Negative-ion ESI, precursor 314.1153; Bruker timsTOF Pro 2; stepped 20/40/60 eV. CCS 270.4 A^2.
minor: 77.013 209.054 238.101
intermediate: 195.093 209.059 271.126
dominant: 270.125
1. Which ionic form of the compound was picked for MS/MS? [M-H]-
2. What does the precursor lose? CO2 (carbon dioxide) to 270.125
3. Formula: C16H17N3O4
4. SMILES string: c1cccc(C(CC)(NC(=O)c2ccc(OC)nn2)C(=O)O)c1
5. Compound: 2-[(6-methoxypyridazin-3-yl)formamido]-2-phenylbutanoic acid
